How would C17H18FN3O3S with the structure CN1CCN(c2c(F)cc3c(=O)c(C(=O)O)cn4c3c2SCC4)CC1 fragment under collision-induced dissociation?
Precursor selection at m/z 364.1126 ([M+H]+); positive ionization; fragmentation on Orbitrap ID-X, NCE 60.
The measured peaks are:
Large (30-100%): [58.065 [C3H8N+]	235.034 [C11H8FN2OS+]	263.065 [C13H12FN2OS+]]
Medium (5-30%): [42.034 [C2H4N+]	56.049 [C3H6N+]	70.065 [C4H8N+]	166.012	187.033	194.007 [C9H5FNOS+]	202.054	207.039 [C10H8FN2S+]	215.028 [C11H7N2OS+]	221.019 [C10H6FN2OS+]	249.050 [C12H10FN2OS+]	303.084]
Small (0-5%): [72.081 [C4H10N+]]
